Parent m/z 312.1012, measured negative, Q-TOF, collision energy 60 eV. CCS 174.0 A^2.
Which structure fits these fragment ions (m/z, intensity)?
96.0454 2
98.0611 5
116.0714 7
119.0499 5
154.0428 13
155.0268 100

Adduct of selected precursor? [M-H]-. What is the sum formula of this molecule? C15H20ClNO4. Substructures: carboxylic acid; amide; benzene ring; aryl chloride. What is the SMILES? Cc1cc(OCC(=O)NC(C)CCC(=O)O)cc(C)c1Cl.
